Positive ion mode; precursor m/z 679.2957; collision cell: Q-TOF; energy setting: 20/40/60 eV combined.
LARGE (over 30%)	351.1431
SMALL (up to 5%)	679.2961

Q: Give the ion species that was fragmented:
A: [2M+Na]+
Q: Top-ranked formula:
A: C17H20N4O3
